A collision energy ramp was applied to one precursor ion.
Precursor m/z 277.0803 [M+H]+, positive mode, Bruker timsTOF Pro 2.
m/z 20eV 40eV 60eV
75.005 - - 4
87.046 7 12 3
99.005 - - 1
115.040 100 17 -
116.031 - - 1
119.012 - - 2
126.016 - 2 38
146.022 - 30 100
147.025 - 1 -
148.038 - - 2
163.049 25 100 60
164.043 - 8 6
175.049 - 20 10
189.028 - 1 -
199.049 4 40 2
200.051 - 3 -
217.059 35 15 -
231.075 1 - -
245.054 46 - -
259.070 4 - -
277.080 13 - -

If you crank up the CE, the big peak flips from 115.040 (C5H7O3+) to 146.022 (C6H3F3N+).
1. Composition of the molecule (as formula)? C11H11F3N2O3
2. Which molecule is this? methyl 3-{[4-(trifluoromethyl)pyridin-2-yl]carbamoyl}propanoate
3. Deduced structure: COC(=O)CCC(=O)Nc1cc(C(F)(F)F)ccn1
